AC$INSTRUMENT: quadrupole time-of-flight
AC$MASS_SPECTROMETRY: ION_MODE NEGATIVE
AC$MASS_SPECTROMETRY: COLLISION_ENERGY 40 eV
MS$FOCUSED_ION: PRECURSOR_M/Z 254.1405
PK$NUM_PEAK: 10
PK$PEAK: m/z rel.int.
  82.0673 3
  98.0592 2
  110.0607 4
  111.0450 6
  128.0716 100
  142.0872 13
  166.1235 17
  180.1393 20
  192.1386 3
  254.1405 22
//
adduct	[M-H]-
precursor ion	C13H20NO4-
fragments	180.1393 C11H18NO-; 166.1235 C10H16NO-; 142.0872 C7H12NO2-; 128.0716 C6H10NO2-; 111.0450 C6H7O2-
formula	C13H21NO4
smiles	CC1CC(C(=O)NC2CCC(C(=O)O)C2)CCO1
